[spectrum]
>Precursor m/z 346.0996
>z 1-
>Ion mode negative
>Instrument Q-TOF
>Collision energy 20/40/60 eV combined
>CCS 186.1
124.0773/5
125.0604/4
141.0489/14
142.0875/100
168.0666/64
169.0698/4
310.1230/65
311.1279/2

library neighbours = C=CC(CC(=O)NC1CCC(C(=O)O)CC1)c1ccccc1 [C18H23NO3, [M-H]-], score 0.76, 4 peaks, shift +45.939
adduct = [M+Cl]-
neutral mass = 311.1304
formula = C14H21N3O3S
fragments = 310.1230 C14H20N3O3S-; 168.0666 C8H10NO3-; 142.0875 C7H12NO2-; 141.0489 C6H9N2S-; 125.0604 C7H9O2-; 124.0773 C7H10NO-
smiles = CCc1nc(NC(=O)NC2CCC(C(=O)O)CC2)sc1C
